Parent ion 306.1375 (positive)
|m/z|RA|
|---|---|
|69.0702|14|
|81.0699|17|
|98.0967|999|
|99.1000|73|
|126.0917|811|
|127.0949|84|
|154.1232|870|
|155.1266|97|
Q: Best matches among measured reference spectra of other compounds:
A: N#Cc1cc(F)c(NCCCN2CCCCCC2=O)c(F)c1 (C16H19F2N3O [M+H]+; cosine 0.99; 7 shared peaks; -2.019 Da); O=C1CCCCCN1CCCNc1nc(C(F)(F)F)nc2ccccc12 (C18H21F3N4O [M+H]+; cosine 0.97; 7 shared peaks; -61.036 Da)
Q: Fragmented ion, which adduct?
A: [M+H]+
Q: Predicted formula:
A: C16H20ClN3O
Q: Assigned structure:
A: N#Cc1ccc(NCCCN2CCCCCC2=O)cc1Cl
Q: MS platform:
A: Bruker timsTOF Pro 2
Q: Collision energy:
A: 40 eV
Q: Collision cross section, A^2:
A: 176.5
